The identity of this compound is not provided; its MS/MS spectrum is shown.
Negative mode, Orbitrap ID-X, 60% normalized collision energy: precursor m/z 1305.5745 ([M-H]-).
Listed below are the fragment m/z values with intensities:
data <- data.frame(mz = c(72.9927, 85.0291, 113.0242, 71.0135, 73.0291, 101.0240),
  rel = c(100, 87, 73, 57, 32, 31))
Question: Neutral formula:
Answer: C61H94O30
Question: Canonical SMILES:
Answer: CC(=O)OC1C(C)OC(OC(=O)C23CCC(C)(C)CC2C2=CCC4C5(C)CC(O)C(OC6OC(C(=O)O)C(O)C(O)C6O)C(C)(C(=O)O)C5CCC4(C)C2(C)CC3)C(OC2OC(C)C(O)C(OC3OC(CO)C(O)C(O)C3O)C2O)C1OC1OCC(O)(CO)C1O
Question: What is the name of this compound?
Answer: Herniariasaponin 7
